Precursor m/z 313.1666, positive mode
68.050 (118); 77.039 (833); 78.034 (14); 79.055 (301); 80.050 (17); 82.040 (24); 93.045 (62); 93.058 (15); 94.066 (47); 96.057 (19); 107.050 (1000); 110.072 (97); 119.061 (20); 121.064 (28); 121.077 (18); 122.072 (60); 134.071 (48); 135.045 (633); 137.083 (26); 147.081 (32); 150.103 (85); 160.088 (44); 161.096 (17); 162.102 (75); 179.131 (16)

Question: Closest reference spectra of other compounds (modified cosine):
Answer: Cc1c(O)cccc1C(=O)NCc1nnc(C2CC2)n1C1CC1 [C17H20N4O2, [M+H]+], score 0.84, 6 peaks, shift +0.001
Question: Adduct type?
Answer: [M+H]+
Question: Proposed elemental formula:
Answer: C17H20N4O2
Question: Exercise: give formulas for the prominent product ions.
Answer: 135.045 C8H7O2+, 110.072 C5H8N3+, 107.050 C7H7O+, 79.055 C6H7+, 77.039 C6H5+
Question: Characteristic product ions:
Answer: 77.039 = phenyl
Question: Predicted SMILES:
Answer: Cc1cc(O)ccc1C(=O)NCc1nnc(C2CC2)n1C1CC1
Question: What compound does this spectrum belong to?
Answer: N-[(4,5-dicyclopropyl-4H-1,2,4-triazol-3-yl)methyl]-4-hydroxy-2-methylbenzamide
Question: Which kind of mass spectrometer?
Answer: Bruker timsTOF Pro 2
Question: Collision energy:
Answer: 60 eV
Question: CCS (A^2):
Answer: 179.7
